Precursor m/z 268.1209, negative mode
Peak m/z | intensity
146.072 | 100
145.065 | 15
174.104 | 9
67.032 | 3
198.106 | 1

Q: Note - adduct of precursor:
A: [M-H]-
Q: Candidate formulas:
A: C11H24FNOS2 (-0.6 ppm), C14H15N5O (+1.9 ppm), C14H23NS2 (+3.7 ppm), C9H15F4N5 (+6.8 ppm), C11H21F2NO2S (+7.7 ppm); 15 CHNOPSFCl formulas within 10 ppm
Q: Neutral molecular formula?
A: C14H15N5O
Q: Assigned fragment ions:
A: 174.104 C10H12N3-, 146.072 C8H8N3-
Q: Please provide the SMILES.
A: CCn1c(NC(=O)c2cc[nH]n2)nc2cc(C)ccc21
Q: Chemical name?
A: N-(1-ethyl-5-methyl-1H-1,3-benzodiazol-2-yl)-1H-pyrazole-3-carboxamide
Q: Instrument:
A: Bruker timsTOF Pro 2
Q: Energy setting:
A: 40 eV
Q: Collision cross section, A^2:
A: 165.2
